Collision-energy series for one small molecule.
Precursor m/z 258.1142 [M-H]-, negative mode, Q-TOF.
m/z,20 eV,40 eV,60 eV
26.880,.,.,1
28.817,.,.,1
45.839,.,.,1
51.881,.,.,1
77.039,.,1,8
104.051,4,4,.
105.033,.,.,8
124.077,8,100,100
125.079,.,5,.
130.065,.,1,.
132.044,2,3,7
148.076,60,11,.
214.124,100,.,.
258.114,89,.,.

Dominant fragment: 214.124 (C14H16NO-) at low energy, 124.077 (C7H10NO-) at high energy.
1. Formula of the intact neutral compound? C15H17NO3
2. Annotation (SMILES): O=C(CC1C=CCC1)NCc1cccc(C(=O)O)c1
